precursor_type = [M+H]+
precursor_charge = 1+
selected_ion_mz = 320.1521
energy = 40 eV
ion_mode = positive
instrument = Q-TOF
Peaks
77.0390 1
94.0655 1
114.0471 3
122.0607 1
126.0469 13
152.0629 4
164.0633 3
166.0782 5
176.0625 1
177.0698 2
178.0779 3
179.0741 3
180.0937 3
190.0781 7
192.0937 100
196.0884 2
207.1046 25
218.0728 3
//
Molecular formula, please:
C15H18FN5O2
Structure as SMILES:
OC1(Cc2nc(C3CC3)no2)CCCN(c2ncc(F)cn2)C1
Which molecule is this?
3-[(3-cyclopropyl-1,2,4-oxadiazol-5-yl)methyl]-1-(5-fluoropyrimidin-2-yl)piperidin-3-ol
